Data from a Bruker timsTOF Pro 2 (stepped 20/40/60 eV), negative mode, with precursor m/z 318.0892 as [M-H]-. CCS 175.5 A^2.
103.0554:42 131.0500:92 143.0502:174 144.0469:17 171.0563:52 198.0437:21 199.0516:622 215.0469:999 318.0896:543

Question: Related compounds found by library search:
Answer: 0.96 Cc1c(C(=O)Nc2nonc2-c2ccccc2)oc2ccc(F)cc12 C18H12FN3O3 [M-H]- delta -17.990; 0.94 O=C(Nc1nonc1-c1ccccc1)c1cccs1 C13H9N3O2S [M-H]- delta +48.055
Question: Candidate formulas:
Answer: C11H13N9OS (+0.3 ppm), C13H16F3N3OS (-0.4 ppm), C9H15FN7O3P (+2.1 ppm), C18H13N3O3 (+2.5 ppm), C8H19F2N5O2S2 (+5.2 ppm); 61 CHNOPSFCl formulas within 10 ppm
Question: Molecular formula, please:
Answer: C18H13N3O3
Question: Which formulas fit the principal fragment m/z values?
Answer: 143.0502 C10H7O-; 131.0500 C9H7O-; 103.0554 C8H7-
Question: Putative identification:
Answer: 3-methyl-N-(4-phenyl-1,2,5-oxadiazol-3-yl)-1-benzofuran-2-carboxamide
Question: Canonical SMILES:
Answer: Cc1c(C(=O)Nc2nonc2-c2ccccc2)oc2ccccc12
